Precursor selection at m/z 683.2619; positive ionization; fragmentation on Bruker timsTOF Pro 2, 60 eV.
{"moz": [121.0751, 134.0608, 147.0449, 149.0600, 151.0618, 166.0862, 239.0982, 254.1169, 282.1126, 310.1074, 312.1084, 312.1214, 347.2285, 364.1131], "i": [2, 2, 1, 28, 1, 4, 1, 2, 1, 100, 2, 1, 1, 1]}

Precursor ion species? [2M+H]+
Molecular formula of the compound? C19H19NO5
Which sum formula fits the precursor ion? C38H39N2O10+
Which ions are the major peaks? 310.1074 C18H16NO4+, 166.0862 C9H12NO2+, 149.0600 C9H9O2+
Molecular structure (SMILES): O=C(Cc1ccc2c(c1)OCCO2)Nc1cc(C(=O)OC)ccc1C
